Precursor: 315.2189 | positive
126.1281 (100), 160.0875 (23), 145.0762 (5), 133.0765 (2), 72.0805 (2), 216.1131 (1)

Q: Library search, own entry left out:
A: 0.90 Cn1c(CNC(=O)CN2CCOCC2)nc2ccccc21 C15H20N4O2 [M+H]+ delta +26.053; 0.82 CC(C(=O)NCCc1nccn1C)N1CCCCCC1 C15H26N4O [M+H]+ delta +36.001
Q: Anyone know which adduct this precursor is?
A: [M+H]+
Q: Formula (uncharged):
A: C18H26N4O
Q: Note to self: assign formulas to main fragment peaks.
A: 160.0875 C9H10N3+, 145.0762 C9H9N2+, 126.1281 C8H16N+
Q: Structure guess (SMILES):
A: CC(C(=O)NCc1nc2ccccc2n1C)N1CCCCCC1
Q: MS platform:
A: Bruker timsTOF Pro 2
Q: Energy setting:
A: 40 eV
Q: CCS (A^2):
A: 179.4
